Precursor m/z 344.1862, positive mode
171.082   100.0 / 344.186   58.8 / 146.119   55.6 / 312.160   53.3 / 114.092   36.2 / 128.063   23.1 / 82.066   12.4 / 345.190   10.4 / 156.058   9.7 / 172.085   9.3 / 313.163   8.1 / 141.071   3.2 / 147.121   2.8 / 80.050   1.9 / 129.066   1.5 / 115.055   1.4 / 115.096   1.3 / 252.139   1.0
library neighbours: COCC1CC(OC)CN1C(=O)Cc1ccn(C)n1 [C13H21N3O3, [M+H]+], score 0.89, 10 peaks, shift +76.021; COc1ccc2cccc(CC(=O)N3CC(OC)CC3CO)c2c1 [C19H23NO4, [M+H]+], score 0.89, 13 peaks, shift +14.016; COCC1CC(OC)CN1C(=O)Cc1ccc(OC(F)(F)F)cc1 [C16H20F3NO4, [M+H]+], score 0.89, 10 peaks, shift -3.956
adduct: [M+H]+
formula: C20H25NO4
precursor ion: C20H26NO4+
groups: amide; methoxy; benzene ring; pyrrolidine
smiles: COCC1CC(OC)CN1C(=O)Cc1cccc2ccc(OC)cc12
name: 1-[(2S,4S)-4-methoxy-2-(methoxymethyl)pyrrolidin-1-yl]-2-(7-methoxynaphthalen-1-yl)ethan-1-one
instrument: Bruker timsTOF Pro 2
collision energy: stepped 20/40/60 eV
ccs: 178.6
